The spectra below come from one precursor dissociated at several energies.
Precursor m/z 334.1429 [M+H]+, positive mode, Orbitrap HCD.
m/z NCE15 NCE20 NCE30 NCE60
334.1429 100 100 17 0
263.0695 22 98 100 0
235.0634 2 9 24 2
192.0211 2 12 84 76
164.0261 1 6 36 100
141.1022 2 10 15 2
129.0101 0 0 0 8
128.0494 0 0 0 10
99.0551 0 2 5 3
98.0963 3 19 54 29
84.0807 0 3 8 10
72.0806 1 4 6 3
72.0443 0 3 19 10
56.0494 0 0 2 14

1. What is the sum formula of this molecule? C16H20ClN5O
2. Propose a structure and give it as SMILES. Cc1c(C(=O)NCCN2CCCC2)nnn1-c1cccc(Cl)c1
